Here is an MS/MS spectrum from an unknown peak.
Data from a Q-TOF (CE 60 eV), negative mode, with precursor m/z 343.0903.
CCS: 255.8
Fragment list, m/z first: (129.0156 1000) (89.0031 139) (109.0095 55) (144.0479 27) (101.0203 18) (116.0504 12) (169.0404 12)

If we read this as [M-H]-, the neutral should be 343.0903 + 1.0073 = 344.0976 Da.
Elemental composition C18H14F2N2O3 (+1.0 ppm, RDBE 12), picked from 93 formulas within 10 ppm.
Explaining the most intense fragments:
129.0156 C6H3F2O-, loss of C12H10N2O2
109.0095 C6H2FO-, loss of C12H11FN2O2
89.0031 C6HO-, loss of C12H12F2N2O2
Best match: N-[2-(3,4-difluorophenoxy)ethyl]-1-oxo-1,2-dihydroisoquinoline-3-carboxamide (C18H14F2N2O3), SMILES O=C(NCCOc1ccc(F)c(F)c1)c1cc2ccccc2c(=O)[nH]1
